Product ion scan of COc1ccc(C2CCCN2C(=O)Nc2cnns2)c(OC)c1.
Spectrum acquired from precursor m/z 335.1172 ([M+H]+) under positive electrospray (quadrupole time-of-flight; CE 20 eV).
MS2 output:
- BIG PEAKS: 70.0658; 197.0496
- MID-SIZE PEAKS: 127.9918; 191.1072; 208.1336; 234.1129; 335.1182
- SMALL PEAKS: 151.0756
